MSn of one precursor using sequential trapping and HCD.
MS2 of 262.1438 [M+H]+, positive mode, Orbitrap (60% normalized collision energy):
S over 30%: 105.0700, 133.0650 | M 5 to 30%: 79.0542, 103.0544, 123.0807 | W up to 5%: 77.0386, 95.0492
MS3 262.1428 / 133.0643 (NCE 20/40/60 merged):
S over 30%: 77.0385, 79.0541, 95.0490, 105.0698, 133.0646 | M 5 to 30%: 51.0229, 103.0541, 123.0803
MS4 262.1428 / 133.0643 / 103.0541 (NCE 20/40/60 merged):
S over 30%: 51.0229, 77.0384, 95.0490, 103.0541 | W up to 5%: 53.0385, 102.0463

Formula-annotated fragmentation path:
C15H20NO3+, minus C6H11NO2 gives C9H9O+, minus CH2O gives C8H7+
Formula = C15H19NO3
Smiles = Cc1cccc(C)c1C(=O)N1CCCC(C(=O)O)C1
